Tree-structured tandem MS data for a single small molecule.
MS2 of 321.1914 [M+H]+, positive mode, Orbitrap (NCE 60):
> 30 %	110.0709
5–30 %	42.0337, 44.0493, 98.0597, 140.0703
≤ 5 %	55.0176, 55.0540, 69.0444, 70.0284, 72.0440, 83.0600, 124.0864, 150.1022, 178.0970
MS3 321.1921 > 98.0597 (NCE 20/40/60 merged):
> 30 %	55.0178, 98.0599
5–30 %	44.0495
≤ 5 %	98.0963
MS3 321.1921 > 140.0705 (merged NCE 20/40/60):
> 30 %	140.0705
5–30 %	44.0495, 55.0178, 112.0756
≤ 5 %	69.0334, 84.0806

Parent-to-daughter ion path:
C16H25N4O3+ -(C11H17N3O2)-> C5H8NO+
C16H25N4O3+ -(C9H15N3O)-> C7H10NO2+
Molecular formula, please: C16H24N4O3. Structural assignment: Cn1cc(N2CC(C(=O)N3CCOCC3(C)C)CCC2=O)cn1.
